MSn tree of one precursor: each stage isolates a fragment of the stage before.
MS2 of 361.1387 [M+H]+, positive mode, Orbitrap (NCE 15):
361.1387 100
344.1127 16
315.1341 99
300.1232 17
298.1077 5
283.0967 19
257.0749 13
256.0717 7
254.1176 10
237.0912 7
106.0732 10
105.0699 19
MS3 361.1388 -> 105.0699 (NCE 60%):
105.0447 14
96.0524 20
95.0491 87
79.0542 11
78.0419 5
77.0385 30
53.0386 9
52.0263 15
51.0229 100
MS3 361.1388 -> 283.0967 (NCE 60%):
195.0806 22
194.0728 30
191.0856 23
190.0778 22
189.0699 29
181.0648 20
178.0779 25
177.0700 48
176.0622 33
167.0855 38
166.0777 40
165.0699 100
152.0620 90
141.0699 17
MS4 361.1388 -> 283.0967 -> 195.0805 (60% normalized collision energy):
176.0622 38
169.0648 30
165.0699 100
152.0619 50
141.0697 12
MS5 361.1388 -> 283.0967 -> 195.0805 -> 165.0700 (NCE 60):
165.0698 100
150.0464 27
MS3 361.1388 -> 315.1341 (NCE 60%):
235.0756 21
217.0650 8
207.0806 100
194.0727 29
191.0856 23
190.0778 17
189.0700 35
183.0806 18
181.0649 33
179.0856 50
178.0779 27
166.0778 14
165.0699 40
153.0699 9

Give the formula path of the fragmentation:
C18H21N2O6+ -(CH6N2O2)-> C17H15O4+ -(C3H4O3)-> C14H11O+ -(CH2O)-> C13H9+
C18H21N2O6+ -(CH2O2)-> C17H19N2O4+
Write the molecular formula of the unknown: C18H20N2O6. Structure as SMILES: NC(Cc1ccc(O)c(-c2cc(CC(N)C(=O)O)ccc2O)c1)C(=O)O. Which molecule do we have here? L,L-dityrosine.
